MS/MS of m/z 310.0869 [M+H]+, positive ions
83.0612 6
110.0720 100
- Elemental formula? C13H15N3O4S
- Note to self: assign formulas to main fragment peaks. 110.0720 C5H8N3+; 83.0612 C4H7N2+
- Identify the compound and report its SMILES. COC(=O)c1ccc(S(=O)(=O)Nc2cc(C)nn2C)cc1
- Instrument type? Bruker timsTOF Pro 2
- CE: 40 eV
